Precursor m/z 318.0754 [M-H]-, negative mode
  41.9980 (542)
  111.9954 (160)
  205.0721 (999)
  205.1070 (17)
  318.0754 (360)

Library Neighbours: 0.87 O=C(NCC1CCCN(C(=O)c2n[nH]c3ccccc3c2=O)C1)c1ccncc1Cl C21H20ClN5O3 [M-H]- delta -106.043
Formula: C14H14ClN5O2
Smiles: O=C(NCCCNC(=O)c1cccnc1Cl)c1cnccn1
Name: N-[3-[(2-chloropyridine-3-carbonyl)amino]propyl]pyrazine-2-carboxamide
Instrument: Orbitrap ID-X
Collision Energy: NCE 20%
